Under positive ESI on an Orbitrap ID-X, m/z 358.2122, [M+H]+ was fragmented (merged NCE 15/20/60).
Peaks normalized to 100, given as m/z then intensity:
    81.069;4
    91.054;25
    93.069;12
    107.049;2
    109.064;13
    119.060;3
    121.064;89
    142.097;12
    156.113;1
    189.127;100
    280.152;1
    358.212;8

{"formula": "C20H27N3O3", "smiles": "C1CCCCC1(C(=O)N1CCN2C(=O)NCC2C1)c1ccccc1OC"}
